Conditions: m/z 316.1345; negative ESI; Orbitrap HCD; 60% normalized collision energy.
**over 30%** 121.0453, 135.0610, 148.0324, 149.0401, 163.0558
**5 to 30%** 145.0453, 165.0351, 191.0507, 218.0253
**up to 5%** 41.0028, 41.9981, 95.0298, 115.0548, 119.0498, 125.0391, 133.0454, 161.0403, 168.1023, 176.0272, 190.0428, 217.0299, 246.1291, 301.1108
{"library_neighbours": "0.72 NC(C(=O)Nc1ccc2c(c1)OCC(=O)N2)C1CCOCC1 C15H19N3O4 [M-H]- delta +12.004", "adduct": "[M-H]-", "candidate_formulas": "C11H17F2N7O2 (+1.9 ppm), C18H20FNO3 (-3.0 ppm), C9H22F2N5O3P (-3.3 ppm), C11H25F2N3OS2 (+3.4 ppm), C12H25ClFNO5 (+3.9 ppm); 19 CHNOPSFCl formulas within 5 ppm", "formula": "C18H20FNO3", "fragments": "168.1023 C9H14NO2-, 145.0453 C10H6F-, 135.0610 C9H8F-, 121.0453 C8H6F-, 95.0298 C6H4F-, 41.0028 C2HO-", "smiles": "CC(=O)C1=C(O)C(=O)N(C2CCCCC2)C1c1ccc(F)cc1", "name": "4-acetyl-1-cyclohexyl-5-(4-fluorophenyl)-3-hydroxy-1,5-dihydro-2H-pyrrol-2-one"}
